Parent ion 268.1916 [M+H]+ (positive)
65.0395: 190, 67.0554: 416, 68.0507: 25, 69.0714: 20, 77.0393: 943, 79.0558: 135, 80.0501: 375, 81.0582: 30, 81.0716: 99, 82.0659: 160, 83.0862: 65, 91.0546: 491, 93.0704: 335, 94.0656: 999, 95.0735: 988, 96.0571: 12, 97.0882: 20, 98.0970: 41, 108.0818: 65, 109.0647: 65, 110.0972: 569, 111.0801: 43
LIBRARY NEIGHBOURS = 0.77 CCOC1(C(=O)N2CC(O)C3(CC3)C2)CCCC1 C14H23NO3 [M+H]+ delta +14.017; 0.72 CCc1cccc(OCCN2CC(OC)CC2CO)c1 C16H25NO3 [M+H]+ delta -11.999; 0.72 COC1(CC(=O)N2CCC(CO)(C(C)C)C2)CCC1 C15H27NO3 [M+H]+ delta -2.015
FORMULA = C15H25NO3
FRAGMENTS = 95.0735 C6H9N+; 94.0656 C6H8N+; 77.0393 C6H5+
SMILES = CCOC1CC(CO)(NC(=O)C2CC=CC2)C1(C)C
NAME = N-[3-ethoxy-1-(hydroxymethyl)-2,2-dimethylcyclobutyl]cyclopent-3-ene-1-carboxamide
INSTRUMENT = Bruker timsTOF Pro 2
COLLISION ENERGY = 60 eV
